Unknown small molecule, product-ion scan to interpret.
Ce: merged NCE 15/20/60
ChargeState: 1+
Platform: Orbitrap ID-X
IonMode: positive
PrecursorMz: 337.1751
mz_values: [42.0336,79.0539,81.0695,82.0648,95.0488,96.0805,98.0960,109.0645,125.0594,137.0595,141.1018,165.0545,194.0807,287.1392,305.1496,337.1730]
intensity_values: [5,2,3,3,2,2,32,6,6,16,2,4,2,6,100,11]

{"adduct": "[M+H]+", "fragments": "305.1496 C16H21N2O4+, 137.0595 C8H9O2+, 98.0960 C6H12N+", "neutral_losses": "CH4O (methanol) to 305.1496", "formula": "C17H24N2O5", "rdbe": "7", "groups": "amide, methoxy, carbamate, benzene ring, piperidine", "smiles": "COC(=O)N1CCC(CNC(=O)COc2cccc(OC)c2)CC1"}
